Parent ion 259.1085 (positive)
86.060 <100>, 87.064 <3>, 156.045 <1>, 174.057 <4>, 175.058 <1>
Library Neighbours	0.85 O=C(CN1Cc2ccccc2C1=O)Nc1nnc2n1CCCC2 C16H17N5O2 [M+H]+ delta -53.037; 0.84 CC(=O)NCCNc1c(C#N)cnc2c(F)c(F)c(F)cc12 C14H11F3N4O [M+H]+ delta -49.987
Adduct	[M+H]+
Formula	C14H14N2O3
Precursor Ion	C14H15N2O3+
Fragments	174.057 C10H8NO2+, 86.060 C4H8NO+
Smiles	NC(=O)CCCOC(=O)c1nccc2ccccc12
Instrument	Bruker timsTOF Pro 2
Collision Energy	20 eV
Ccs	152.1
